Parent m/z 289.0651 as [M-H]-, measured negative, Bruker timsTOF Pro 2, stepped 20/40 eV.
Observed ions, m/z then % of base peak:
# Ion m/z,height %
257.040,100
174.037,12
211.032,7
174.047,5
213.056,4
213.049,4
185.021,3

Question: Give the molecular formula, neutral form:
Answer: C14H14N2O3S
Question: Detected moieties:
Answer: ester, amide, methoxy, pyridine, thiophene
Question: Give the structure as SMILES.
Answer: COC(=O)CNC(=O)c1ccc(-c2ccsc2)nc1C
